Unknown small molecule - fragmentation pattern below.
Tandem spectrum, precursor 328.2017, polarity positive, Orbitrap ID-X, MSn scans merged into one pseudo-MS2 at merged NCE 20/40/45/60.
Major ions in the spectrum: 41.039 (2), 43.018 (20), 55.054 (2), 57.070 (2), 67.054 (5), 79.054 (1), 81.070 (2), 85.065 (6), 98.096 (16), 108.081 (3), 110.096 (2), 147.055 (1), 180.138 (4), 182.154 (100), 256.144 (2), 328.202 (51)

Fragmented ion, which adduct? [M+H]+. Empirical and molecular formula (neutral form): C19H25N3O2. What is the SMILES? O=c1c2ccccc2ncn1CC1CCN(CC2CCCO2)CC1.
